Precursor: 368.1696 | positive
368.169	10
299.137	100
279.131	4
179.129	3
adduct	[M+H]+
formula	C17H20F3N5O
fragments	299.137 C15H18F3N2O+, 279.131 C15H17F2N2O+
name	2-{4-[(1H-1,2,3-triazol-1-yl)methyl]piperidin-1-yl}-N-[2-(trifluoromethyl)phenyl]acetamide
smiles	c1cn(CC2CCN(CC(=O)Nc3ccccc3C(F)(F)F)CC2)nn1
instrument	Bruker timsTOF Pro 2
collision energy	20 eV
ccs	186.7
